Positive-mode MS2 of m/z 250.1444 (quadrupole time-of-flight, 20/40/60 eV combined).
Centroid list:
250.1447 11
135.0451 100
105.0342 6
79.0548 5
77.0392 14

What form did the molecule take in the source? [M+H]+
Formula: C14H19NO3
Which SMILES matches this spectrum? OC1CCC(NCc2cccc3c2OCO3)CC1
Name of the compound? 4-{[(1,3-dioxaindan-4-yl)methyl]amino}cyclohexan-1-ol
